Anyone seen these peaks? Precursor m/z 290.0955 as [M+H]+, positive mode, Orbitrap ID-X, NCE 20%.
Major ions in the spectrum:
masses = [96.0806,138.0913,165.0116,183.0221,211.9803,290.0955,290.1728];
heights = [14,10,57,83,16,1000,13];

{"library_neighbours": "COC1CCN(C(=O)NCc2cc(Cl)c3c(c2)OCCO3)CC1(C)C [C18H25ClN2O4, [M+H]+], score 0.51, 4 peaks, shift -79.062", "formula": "C14H15N3O2S", "fragments": "165.0116 C7H5N2OS+", "groups": "thiophene; pyrimidine", "smiles": "CC(C)(C)c1cc(Cn2cnc3sccc3c2=O)no1"}
